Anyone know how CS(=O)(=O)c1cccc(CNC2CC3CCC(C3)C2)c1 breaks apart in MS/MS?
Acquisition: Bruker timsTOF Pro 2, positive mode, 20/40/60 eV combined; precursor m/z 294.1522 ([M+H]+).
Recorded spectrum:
strong (>30%): 169.0322 186.0589 294.1529
medium (5-30%): 67.0550 89.0391 90.0470 109.1017
weak (<5%): 81.0707
Ion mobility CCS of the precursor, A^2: 176.3
